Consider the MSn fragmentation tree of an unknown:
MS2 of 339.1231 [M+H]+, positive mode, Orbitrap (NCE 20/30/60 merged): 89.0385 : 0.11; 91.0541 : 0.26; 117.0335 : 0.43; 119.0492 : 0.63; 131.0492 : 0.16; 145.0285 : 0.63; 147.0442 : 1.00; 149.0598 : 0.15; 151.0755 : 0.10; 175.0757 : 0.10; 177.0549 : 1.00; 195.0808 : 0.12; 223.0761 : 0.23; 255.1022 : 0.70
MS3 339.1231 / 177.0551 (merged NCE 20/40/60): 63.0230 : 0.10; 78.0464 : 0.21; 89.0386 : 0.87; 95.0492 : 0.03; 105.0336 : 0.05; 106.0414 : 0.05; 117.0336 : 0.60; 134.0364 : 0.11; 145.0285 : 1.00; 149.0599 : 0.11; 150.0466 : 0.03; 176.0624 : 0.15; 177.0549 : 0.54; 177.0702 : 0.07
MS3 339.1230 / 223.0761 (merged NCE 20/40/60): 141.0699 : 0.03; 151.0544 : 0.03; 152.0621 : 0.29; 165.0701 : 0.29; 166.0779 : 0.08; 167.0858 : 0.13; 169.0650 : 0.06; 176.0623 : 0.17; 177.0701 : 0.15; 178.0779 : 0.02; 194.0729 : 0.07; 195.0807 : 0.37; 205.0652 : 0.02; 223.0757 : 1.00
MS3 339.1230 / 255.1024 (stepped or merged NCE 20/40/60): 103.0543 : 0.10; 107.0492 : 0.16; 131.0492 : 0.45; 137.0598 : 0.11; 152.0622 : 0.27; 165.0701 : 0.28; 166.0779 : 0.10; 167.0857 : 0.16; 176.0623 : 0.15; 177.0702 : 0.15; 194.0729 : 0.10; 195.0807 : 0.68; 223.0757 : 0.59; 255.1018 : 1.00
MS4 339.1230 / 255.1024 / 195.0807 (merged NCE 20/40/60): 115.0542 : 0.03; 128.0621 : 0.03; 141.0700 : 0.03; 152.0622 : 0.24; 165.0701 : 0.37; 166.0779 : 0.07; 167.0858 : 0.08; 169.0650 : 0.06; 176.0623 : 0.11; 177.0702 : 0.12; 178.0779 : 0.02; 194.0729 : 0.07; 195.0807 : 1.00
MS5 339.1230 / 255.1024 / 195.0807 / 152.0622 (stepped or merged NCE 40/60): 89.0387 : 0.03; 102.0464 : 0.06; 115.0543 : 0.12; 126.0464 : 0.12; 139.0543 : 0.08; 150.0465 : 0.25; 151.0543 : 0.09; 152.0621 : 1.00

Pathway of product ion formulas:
C20H19O5+, minus C10H10O2 gives C10H9O3+
Molecular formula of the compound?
C20H18O5
How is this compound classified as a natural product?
Shikimates and Phenylpropanoids > Diarylheptanoids
Tentative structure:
COc1cc(C=CC(=O)CC(=O)C=Cc2ccc(O)cc2)ccc1O
Annotated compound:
Demethoxycurcumin
Which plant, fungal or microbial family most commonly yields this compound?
Zingiberaceae
